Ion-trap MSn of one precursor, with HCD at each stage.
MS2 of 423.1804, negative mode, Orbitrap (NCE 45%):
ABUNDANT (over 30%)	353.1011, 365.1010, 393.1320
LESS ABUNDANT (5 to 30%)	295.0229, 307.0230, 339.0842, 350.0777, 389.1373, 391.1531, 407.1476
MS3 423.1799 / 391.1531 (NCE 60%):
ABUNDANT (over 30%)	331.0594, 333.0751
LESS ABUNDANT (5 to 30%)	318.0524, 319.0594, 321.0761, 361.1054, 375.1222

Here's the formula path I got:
C25H27O6-, minus CH4O gives C24H23O5-
{"adduct": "[M-H]-", "formula": "C25H28O6", "np_class": "Shikimates and Phenylpropanoids / Xanthones / Plant xanthones", "smiles": "COc1cc2oc3cc(O)c(OC)c(CC=C(C)C)c3c(=O)c2c(O)c1CC=C(C)C", "name": "beta-Mangostin"}
